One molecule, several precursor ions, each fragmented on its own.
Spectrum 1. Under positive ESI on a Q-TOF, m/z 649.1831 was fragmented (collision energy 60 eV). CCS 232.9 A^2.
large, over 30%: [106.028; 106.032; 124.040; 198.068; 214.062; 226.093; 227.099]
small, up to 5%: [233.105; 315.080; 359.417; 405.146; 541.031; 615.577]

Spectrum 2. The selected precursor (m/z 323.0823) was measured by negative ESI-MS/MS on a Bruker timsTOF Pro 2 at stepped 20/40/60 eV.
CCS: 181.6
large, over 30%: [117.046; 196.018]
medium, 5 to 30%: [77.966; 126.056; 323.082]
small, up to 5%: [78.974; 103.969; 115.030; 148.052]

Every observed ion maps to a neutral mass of 324.0879 from 649.1831 as [2M+H]+; 324.0896 from 323.0823 as [M-H]-.
1. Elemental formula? C13H16N4O4S
2. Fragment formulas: from the [M-H]- precursor, 196.018 C7H6N3O2S-, 126.056 C6H8NO2-, 117.046 C7H5N2-, 77.966 NO2S-
3. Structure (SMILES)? NS(=O)(=O)c1nc(C(=O)NCC(O)C2CC2)n2ccccc12
